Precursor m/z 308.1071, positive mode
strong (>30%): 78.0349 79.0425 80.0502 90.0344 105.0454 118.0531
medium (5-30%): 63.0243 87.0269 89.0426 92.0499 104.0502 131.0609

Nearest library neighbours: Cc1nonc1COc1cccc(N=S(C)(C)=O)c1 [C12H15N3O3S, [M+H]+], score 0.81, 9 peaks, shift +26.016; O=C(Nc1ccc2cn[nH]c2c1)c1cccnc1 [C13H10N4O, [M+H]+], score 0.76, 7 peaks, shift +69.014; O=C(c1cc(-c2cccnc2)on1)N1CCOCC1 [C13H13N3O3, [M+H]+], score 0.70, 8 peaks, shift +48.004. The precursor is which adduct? [M+H]+. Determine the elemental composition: C14H17N3O3S. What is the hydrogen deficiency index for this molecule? 8. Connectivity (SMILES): c1ccc(N=S2(=O)CCCC2)cc1OCc1nonc1C. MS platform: Bruker timsTOF Pro 2. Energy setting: 60 eV. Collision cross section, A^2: 165.0.
